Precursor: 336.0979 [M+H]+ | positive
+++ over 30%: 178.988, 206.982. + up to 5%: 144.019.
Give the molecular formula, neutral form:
C15H17ClF3NO2
Product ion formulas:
206.982 C8H3ClF3O+, 178.988 C7H3ClF3+
2D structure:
CC(O)CC1CCCN1C(=O)c1ccc(Cl)c(C(F)(F)F)c1
Library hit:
1-{1-[4-chloro-3-(trifluoromethyl)benzoyl]pyrrolidin-2-yl}propan-2-ol
Which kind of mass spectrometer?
Bruker timsTOF Pro 2
Collision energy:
60 eV
CCS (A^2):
173.7
